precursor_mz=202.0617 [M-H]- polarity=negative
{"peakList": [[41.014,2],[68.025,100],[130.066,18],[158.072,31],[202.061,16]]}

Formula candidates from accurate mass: C7H13ClF3N (+0.6 ppm), C5H10ClN7 (+1.8 ppm), C10H9N3O2 (-2.5 ppm), C5H9F4N3O (+3.9 ppm)
Chemical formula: C10H9N3O2
Determine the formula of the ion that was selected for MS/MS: C10H8N3O2-
Proposed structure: O=C(O)c1cccc(Cn2ccnn2)c1
Instrument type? Orbitrap ID-X
Energy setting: merged NCE 20/30/60
